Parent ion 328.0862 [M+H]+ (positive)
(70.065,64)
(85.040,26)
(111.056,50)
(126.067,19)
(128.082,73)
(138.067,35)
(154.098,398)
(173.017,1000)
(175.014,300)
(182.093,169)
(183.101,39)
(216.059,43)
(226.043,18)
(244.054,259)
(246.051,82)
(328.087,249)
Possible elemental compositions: C9H12F3N5O5 (-0.4 ppm), C15H19ClNO3P (-0.6 ppm), C14H15ClFN3O3 (+1.0 ppm); 67 CHNOPSFCl formulas within 10 ppm. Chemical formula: C14H15ClFN3O3. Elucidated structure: Cc1noc(C(C)NC(=O)C(C)Oc2ccc(F)cc2Cl)n1. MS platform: Bruker timsTOF Pro 2. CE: 20 eV. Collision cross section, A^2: 170.8.
